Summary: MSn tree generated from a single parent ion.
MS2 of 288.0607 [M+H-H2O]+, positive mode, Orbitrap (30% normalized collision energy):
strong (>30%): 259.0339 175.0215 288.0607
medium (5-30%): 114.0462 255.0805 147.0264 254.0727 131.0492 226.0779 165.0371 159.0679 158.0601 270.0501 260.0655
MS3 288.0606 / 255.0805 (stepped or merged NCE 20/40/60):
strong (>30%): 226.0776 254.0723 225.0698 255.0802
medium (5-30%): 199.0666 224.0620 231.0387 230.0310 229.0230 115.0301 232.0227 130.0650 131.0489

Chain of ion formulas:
C14H11FN3OS+, minus HS gives C14H10FN3O+
Formula	C14H12FN3O2S
Smiles	OC(CNc1ncc(F)cn1)c1ccc(-c2ccco2)s1
Name	2-[(5-fluoropyrimidin-2-yl)amino]-1-[5-(furan-2-yl)thiophen-2-yl]ethan-1-ol
